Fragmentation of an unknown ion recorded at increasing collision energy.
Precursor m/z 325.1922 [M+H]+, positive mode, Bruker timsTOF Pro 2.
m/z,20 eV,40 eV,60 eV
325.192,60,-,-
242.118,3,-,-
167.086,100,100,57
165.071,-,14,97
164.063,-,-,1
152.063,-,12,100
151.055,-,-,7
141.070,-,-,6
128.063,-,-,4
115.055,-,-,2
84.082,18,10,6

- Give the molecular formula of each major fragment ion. 167.086 C13H11+; 165.071 C13H9+; 84.082 C5H10N+
- Empirical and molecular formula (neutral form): C20H24N2O2
- Which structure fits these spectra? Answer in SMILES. O=C(COC1CCNCC1)NC(c1ccccc1)c1ccccc1
